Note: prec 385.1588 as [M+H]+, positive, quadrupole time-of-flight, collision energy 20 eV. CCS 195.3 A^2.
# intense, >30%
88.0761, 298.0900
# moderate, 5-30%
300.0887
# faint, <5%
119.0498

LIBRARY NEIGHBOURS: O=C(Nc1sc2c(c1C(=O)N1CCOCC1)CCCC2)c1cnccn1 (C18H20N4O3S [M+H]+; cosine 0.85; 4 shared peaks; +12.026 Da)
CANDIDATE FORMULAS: C21H24N2O3S (+2.0 ppm), C17H28F3O2PS (+4.0 ppm), C17H30ClFO4S (-5.8 ppm), C12H24N4O10 (+5.9 ppm), C15H26ClF5O3 (+6.4 ppm); 112 CHNOPSFCl formulas within 10 ppm
FORMULA: C21H24N2O3S
FRAGMENTS: 298.0900 C17H16NO2S+, 88.0761 C4H10NO+
RDBE: 11
SMILES: c1cc(C(=O)Nc2sc3c(c2C(=O)N2CCOCC2)CCCC3)ccc1C
